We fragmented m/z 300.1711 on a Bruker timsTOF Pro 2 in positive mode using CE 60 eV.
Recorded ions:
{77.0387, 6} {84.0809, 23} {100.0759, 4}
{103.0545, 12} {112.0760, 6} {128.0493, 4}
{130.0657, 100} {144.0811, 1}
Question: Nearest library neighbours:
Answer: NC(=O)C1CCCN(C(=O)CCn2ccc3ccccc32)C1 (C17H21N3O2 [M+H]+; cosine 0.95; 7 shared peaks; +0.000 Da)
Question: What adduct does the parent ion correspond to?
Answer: [M+H]+
Question: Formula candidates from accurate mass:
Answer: C17H21N3O2 (+1.5 ppm), C14H22FN3O3 (-2.3 ppm), C15H26NO3P (-4.0 ppm), C10H26FN5S2 (+8.2 ppm), C14H25N3O2S (-9.8 ppm); 23 CHNOPSFCl formulas within 10 ppm
Question: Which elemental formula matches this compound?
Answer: C17H21N3O2
Question: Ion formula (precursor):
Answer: C17H22N3O2+
Question: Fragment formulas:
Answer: 130.0657 C9H8N+, 128.0493 C9H6N+, 112.0760 C6H10NO+, 84.0809 C5H10N+, 77.0387 C6H5+
Question: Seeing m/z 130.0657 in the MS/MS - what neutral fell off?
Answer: C8H14N2O2
Question: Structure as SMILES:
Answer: NC(=O)C1CCCN(C(=O)CCc2c[nH]c3ccccc23)C1
Question: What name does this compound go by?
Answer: 1-[3-(1H-indol-3-yl)propanoyl]piperidine-3-carboxamide
